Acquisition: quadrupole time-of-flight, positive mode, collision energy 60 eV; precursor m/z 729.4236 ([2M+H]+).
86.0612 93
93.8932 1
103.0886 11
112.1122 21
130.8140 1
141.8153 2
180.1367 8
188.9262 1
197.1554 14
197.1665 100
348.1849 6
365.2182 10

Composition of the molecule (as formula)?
C16H27F3N4O2
What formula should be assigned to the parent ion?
C32H55F6N8O4+
What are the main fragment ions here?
197.1665 C11H21N2O+, 112.1122 C7H14N+, 103.0886 C4H11N2O+, 86.0612 C4H8NO+
SMILES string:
CC(=O)N1CCN(C(=O)NC(CCN)C(F)(F)F)CC12CCCCC2
